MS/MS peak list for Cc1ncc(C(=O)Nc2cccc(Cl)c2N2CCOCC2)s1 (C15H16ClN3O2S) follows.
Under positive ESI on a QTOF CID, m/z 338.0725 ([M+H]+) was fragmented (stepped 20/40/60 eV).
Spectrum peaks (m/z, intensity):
# m/z | norm. int. | annotation
98.006 | 509 | C4H4NS+
100.022 | 999 | C4H6NS+
126.002 | 688 | C5H4NOS+
153.022 | 527 | C7H6ClN2+
167.037 | 70 | C8H8ClN2+
195.033 | 202 | C9H8ClN2O+
239.058 | 237 | C11H12ClN2O2+
338.073 | 565 | C15H17ClN3O2S+
